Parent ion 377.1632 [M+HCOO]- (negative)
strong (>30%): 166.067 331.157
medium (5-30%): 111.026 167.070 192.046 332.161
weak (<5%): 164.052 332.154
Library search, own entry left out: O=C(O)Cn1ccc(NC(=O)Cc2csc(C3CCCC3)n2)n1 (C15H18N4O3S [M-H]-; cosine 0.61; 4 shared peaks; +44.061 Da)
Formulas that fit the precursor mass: C17H21FN4O2 (+0.4 ppm), C11H23F3N4O4 (-6.5 ppm), C13H17FN10 (+8.5 ppm); 40 CHNOPSFCl formulas within 10 ppm
What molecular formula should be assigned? C17H21FN4O2
Structure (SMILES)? n1(C(C)(C)C)cc(NC(=O)NC2CCOc3ccc(F)cc32)cn1
Identify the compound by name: 3-(1-tert-butyl-1H-pyrazol-4-yl)-1-(6-fluoro-3,4-dihydro-2H-1-benzopyran-4-yl)urea
MS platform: Bruker timsTOF Pro 2
Collision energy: 20 eV
Collision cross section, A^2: 197.4
